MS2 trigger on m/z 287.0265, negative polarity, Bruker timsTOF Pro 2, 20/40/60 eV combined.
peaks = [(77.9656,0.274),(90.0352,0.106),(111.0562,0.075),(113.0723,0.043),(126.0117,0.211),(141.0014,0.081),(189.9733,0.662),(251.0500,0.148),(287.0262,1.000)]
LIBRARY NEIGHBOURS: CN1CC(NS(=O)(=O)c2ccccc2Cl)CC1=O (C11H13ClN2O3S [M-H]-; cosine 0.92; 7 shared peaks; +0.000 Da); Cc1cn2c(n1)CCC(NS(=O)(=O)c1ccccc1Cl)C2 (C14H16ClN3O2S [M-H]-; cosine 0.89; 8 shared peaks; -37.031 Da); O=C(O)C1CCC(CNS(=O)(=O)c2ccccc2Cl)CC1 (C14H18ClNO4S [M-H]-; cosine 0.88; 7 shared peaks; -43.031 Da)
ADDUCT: [M-H]-
CANDIDATE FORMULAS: C11H13ClN2O3S (+0.8 ppm), C9H12N4O3S2 (-4.5 ppm), C9H18ClO4PS (-4.9 ppm), C13H14Cl2O3 (+6.2 ppm); 60 CHNOPSFCl formulas within 10 ppm
FORMULA: C11H13ClN2O3S
NAME: 2-chloro-N-[(5-oxopyrrolidin-2-yl)methyl]benzene-1-sulfonamide
SMILES: O=C1CCC(CNS(=O)(=O)c2ccccc2Cl)N1
